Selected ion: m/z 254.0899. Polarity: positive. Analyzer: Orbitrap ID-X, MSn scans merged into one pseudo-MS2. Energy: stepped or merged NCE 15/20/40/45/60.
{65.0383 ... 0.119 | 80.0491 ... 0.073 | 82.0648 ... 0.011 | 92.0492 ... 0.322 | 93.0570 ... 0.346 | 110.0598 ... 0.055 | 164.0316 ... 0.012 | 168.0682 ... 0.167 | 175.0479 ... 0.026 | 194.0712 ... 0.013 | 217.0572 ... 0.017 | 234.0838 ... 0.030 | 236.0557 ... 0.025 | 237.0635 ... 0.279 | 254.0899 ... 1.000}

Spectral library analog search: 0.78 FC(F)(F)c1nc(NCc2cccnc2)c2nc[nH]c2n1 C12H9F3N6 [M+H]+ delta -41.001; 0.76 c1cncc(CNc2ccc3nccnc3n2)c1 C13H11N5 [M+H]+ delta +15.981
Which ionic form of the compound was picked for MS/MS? [M+H]+
Neutral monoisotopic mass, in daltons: 253.0827
Which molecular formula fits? C12H10F3N3
What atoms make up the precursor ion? C12H11F3N3+
Peak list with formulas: 237.0635 C12H8F3N2+; 234.0838 C12H10F2N3+; 168.0682 C11H8N2+; 93.0570 C6H7N+; 92.0492 C6H6N+; 80.0491 C5H6N+
Identify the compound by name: N-[(pyridin-3-yl)methyl]-4-(trifluoromethyl)pyridin-2-amine
SMILES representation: C(F)(F)(F)c1ccnc(NCc2cccnc2)c1
